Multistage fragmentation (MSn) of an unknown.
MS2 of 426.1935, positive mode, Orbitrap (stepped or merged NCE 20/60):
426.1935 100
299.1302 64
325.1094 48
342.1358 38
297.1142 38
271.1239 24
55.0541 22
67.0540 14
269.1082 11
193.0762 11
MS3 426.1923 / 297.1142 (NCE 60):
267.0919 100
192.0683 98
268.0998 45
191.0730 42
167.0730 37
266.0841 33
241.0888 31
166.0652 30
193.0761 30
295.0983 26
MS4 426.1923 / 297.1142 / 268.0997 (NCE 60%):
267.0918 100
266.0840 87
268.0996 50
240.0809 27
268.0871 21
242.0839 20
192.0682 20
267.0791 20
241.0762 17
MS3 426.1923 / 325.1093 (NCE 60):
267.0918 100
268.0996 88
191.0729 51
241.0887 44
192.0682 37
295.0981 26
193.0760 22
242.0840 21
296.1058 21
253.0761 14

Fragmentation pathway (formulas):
C25H24N5O2+, minus C6H11NO2 gives C19H13N4+, minus HN2 gives C19H12N2+
C25H24N5O2+, minus C5H11NO gives C20H13N4O+
- Which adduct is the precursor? [M+H]+
- Formula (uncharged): C25H23N5O2
- Compound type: Phenylpyridines
- Write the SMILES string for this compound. O=C(NC1CCOCC1)c1ccc(-c2cc(-c3cn[nH]c3-c3ccccn3)ccn2)cc1
